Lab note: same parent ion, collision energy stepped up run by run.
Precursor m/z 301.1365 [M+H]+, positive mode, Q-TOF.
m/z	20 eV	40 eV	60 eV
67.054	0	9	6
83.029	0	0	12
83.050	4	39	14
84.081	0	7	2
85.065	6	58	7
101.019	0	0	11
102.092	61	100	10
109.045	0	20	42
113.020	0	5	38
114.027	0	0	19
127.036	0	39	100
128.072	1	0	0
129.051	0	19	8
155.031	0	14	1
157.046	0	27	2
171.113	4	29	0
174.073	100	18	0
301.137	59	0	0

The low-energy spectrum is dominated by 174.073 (C8H10F2NO+), the high-energy spectrum by 127.036 (C7H5F2+).
Q: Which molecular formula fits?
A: C14H18F2N2O3
Q: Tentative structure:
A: O=C(NCCOc1ccc(F)c(F)c1)NCC1CCOC1
